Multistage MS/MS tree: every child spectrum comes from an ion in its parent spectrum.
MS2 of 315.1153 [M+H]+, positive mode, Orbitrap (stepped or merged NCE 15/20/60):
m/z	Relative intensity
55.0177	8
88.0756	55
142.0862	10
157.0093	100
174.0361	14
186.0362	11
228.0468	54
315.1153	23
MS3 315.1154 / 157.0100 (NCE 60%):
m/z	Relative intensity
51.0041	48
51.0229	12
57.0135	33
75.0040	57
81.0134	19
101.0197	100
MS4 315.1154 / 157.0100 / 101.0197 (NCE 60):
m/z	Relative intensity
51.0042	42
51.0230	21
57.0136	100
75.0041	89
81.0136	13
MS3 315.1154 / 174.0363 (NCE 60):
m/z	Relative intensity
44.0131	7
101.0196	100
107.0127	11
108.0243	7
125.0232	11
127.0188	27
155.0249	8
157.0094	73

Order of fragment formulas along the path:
C14H17F2N2O4+, minus C7H14N2O2 gives C7H3F2O2+, minus C2O2 gives C5H3F2+
C14H17F2N2O4+, minus C7H11NO2 gives C7H6F2NO2+
formula: C14H16F2N2O4
smiles: O=C(NCCC(=O)N1CCOCC1)c1c(F)ccc(O)c1F
